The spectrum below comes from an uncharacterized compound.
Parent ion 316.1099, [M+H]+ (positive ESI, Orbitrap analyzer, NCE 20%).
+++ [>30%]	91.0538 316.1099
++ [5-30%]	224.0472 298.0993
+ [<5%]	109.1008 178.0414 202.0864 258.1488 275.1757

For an [M+H]+ ion, the uncharged species has mass 316.1099 - 1.0073 = 315.1026 Da.
24 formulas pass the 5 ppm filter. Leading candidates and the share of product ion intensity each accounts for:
C18H18ClNO2 +0.1 ppm, 95%
C9H14FN9OS +0.1 ppm, 95%
C17H18NO3P +0.6 ppm, 95%
C13H15F2N3O4 -1.4 ppm, 95%
C16H14FN3O3 +2.2 ppm, 95%
Coverage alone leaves C18H18ClNO2 and C17H18NO3P tied. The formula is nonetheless C18H18ClNO2 (+0.1 ppm, RDBE 10).
Fragment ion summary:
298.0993 C18H17ClNO+, loss of water (H2O)
224.0472 C11H11ClNO2+, loss of toluene (C7H8)
91.0538 C7H7+, loss of C11H12ClNO2; benzyl/tropylium
Suggested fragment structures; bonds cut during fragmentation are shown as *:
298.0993 *C(=O)C1CN(Cc2ccccc2)CC1c1ccc(Cl)cc1
224.0472 *N1CC(C(=O)O)C(c2ccc(Cl)cc2)C1
91.0538 *Cc1ccccc1
Note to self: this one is O=C(O)C1CN(Cc2ccccc2)CC1c1ccc(Cl)cc1, C18H18ClNO2.
